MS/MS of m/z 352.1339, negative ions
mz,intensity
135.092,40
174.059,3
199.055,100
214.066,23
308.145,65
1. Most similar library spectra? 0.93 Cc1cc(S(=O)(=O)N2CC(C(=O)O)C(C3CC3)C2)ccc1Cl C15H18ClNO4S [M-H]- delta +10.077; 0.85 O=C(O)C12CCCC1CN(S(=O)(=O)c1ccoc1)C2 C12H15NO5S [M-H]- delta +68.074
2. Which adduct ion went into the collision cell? [M-H]-
3. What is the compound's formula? C16H23N3O4S
4. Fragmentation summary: 308.145 C15H22N3O2S-; 199.055 C8H11N2O2S-; 135.092 C8H11N2-
5. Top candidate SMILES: C(=O)(O)C1CN(S(=O)(=O)c2c3c(nn2C)CCCC3)CC1C1CC1
6. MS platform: Bruker timsTOF Pro 2
7. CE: 40 eV
8. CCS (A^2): 183.1
